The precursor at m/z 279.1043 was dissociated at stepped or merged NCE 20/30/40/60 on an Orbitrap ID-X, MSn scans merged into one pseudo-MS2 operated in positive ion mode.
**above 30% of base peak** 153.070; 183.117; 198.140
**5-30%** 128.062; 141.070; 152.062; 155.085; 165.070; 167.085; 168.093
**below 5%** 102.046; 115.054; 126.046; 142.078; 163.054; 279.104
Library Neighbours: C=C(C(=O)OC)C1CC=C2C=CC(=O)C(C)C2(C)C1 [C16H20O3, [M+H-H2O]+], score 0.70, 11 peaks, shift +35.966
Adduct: [M+H]+
Candidate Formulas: C15H18O3S (-2.3 ppm), C9H17F3O6 (-2.5 ppm), C13H12F2N4O (-3.2 ppm), C8H15FN6O2S (+3.2 ppm), C8H18N6OS2 (-4.8 ppm); 13 CHNOPSFCl formulas within 5 ppm
Formula: C15H18O3S
Class: Lipids and lipid-like molecules > Prenol lipids > Sesquiterpenoids
Smiles: Cc1cc(S(=O)(=O)O)c2c(C)ccc(C(C)C)cc1-2
Name: Gualenic acid
